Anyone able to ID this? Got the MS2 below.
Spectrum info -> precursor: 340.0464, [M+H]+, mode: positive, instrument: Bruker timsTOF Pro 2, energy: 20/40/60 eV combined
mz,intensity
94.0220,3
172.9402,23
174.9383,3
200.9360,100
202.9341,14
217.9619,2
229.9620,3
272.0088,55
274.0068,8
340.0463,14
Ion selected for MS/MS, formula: C14H16BrFN3O+
Going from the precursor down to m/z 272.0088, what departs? C3H4N2
Give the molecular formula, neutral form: C14H15BrFN3O
Top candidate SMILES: CC(CNC(=O)c1cc(F)ccc1Br)Cn1ccnc1
